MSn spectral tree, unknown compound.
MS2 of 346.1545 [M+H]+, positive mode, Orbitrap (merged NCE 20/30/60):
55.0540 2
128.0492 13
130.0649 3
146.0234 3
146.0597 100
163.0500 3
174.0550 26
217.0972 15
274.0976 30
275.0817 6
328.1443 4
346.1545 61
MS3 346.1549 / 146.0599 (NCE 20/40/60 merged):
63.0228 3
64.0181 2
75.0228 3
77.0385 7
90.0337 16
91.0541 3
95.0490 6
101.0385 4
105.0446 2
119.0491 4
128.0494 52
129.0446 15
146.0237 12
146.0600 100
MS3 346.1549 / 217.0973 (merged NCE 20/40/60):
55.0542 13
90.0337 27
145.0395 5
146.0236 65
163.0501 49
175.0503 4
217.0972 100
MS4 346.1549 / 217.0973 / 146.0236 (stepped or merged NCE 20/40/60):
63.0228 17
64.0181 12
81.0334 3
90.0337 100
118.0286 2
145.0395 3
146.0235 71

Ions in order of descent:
C21H20N3O2+, minus C12H12N2O gives C9H8NO+
C21H20N3O2+, minus C9H7N gives C12H13N2O2+, minus C4H9N gives C8H4NO2+
{"formula": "C21H19N3O2", "smiles": "CCC1COC(c2ccccc2NC(=O)c2ccc3ccccc3n2)=N1"}
